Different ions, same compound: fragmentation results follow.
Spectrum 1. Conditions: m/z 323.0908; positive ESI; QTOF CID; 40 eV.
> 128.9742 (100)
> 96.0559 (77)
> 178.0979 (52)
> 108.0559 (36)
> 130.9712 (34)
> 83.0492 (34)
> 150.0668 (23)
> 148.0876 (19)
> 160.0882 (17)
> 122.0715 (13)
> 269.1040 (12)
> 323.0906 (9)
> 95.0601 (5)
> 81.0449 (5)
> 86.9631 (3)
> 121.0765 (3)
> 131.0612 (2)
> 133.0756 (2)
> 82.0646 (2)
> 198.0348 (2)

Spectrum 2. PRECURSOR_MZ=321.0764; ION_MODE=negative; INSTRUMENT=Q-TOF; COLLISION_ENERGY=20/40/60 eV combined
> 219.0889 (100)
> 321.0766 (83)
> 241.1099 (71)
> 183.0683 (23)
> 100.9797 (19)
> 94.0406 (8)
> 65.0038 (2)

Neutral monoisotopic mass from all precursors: 322.0835 from 323.0908 as [M+H]+, 322.0837 from 321.0764 as [M-H]-.
formula	C14H15ClN4O3
fragments	from the [M+H]+ precursor, 178.0979 C9H12N3O+, 128.9742 C5H2ClO2+, 108.0559 C5H6N3+, 96.0559 C4H6N3+, 83.0492 C5H7O+
smiles	N(C(=O)c1ccoc1Cl)C1CCOCC1Nc1ccncn1
